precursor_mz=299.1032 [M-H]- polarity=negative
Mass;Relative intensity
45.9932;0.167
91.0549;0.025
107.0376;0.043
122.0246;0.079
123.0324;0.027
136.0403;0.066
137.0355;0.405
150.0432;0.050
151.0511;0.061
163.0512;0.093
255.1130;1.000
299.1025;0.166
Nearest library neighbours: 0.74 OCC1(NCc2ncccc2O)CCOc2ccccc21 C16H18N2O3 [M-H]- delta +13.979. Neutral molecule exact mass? 300.1110. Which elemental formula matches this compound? C16H16N2O4. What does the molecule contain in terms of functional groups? carboxylic acid; aniline nitrogen; nitro; benzene ring. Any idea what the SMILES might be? O=C(O)c1cc([N+](=O)[O-])ccc1NCCCc1ccccc1. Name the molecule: NPPB. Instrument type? Orbitrap ID-X, MSn scans merged into one pseudo-MS2. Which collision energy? stepped or merged NCE 20/30/40/60.
